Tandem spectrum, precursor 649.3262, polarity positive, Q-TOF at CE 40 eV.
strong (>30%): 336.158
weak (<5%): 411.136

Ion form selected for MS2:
[2M+Na]+
MolecularFormula:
C19H23NO3
Degrees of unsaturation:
9
